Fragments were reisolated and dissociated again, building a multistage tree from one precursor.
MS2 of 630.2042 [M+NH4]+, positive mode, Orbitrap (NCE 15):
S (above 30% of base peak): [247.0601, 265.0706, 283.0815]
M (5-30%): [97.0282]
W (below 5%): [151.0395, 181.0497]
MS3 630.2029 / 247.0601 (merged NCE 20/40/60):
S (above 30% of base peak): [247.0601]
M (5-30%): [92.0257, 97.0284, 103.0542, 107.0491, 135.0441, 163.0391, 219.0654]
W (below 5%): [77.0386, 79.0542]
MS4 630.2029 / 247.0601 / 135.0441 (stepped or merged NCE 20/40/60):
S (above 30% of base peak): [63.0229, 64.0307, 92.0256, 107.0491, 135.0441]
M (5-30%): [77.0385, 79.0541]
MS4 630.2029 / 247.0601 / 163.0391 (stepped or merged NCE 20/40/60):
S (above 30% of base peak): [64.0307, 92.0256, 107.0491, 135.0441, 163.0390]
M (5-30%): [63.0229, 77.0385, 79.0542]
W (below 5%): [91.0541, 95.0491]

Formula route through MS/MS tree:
C27H36NO16+, minus C14H25NO11 gives C13H11O5+, minus C5H4O3 gives C8H7O2+
C27H36NO16+, minus C14H25NO11 gives C13H11O5+, minus C4H4O2 gives C9H7O3+
Question: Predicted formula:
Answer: C27H32O16
Question: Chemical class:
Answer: Phenylpropanoids and polyketides > Tannins > Hydrolyzable tannins
Question: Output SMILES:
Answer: COc1cc(C(=O)OCC2(O)COC(OC3C(Oc4ccc(C(=O)O)cc4OC)OC(CO)C(O)C3O)C2O)ccc1O
